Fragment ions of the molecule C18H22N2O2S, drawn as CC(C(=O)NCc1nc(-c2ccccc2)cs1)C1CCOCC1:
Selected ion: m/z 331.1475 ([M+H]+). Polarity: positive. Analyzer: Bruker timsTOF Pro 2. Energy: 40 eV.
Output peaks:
- >30%: 83.049, 97.065, 134.019, 174.038
- 5-30%: 69.070, 95.086, 113.097, 122.072
Ion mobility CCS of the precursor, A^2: 178.2
